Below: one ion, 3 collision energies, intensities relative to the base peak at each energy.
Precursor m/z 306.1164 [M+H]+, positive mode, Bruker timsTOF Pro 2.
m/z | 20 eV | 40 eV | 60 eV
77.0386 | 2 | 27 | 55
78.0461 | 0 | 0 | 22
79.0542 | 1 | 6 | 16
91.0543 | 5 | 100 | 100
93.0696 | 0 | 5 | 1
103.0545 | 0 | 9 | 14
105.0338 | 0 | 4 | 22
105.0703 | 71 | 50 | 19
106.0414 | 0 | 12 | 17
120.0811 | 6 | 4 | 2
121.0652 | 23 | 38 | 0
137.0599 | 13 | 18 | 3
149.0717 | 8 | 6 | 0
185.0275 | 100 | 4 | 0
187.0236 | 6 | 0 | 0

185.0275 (C8H9O3S+) is most intense at low collision energy but is overtaken by 91.0543 (C7H7+) at high collision energy.
- Write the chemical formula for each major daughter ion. 185.0275 C8H9O3S+, 121.0652 C8H9O+, 106.0414 C7H6O+, 105.0703 C8H9+, 105.0338 C7H5O+, 103.0545 C8H7+, 91.0543 C7H7+, 79.0542 C6H7+
- Neutral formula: C16H19NO3S
- What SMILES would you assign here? COc1ccc(S(=O)(=O)NCCc2ccccc2)cc1C
- Record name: 4-methoxy-3-methyl-N-(2-phenylethyl)benzene-1-sulfonamide
